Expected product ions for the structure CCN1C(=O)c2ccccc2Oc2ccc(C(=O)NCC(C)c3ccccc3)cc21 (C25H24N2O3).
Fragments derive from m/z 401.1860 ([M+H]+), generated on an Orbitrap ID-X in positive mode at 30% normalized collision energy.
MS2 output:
MZ=266.081, rel=100; MZ=91.054, rel=18; MZ=401.186, rel=15; MZ=119.085, rel=6; MZ=283.108, rel=6; MZ=240.102, rel=6
